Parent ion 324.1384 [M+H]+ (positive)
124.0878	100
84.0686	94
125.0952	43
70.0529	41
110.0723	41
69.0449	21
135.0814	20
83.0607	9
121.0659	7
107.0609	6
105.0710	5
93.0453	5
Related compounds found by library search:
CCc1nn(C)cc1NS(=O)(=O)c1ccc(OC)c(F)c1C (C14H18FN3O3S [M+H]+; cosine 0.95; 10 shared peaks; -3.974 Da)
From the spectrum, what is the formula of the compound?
C15H21N3O3S
Annotated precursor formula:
C15H22N3O3S+
Major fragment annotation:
135.0814 C9H11O+, 124.0878 C6H10N3+, 121.0659 C8H9O+, 110.0723 C5H8N3+, 107.0609 C6H7N2+, 105.0710 C8H9+, 93.0453 C5H5N2+, 83.0607 C4H7N2+
Predicted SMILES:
CCc1nn(C)cc1NS(=O)(=O)c1cc(C)c(OC)cc1C
MS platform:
Bruker timsTOF Pro 2
CE:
40 eV
Collision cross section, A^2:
180.3
